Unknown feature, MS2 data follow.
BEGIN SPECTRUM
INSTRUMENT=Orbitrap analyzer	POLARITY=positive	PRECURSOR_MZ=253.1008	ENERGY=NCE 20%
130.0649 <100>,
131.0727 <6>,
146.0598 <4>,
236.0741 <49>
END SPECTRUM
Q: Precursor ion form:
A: [M+H]+
Q: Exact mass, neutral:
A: 252.0932
Q: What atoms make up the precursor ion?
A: C12H17N2O2S+
Q: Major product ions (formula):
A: 236.0741 C12H14NO2S+, 131.0727 C9H9N+, 130.0649 C9H8N+
Q: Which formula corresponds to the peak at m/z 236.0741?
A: C12H14NO2S+
Q: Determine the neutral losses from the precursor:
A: H3N (ammonia) to 236.0741
Q: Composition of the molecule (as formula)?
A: C12H16N2O2S
Q: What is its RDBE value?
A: 6
Q: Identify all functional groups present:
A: primary amine, sulfonamide, benzene ring
Q: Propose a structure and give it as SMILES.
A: NC1c2ccccc2CC1NS(=O)(=O)C1CC1
